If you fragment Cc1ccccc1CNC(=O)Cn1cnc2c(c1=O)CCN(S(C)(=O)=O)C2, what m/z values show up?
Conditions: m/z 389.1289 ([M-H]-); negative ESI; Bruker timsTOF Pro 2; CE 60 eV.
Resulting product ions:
[{63.963, 47} O2S-;{78.987, 100} CH3O2S-;{134.039, 2};{148.051, 4} C7H6N3O-;{150.066, 39} C7H8N3O-;{150.071, 7};{228.045, 9};{228.051, 3}]
CCS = 190.8
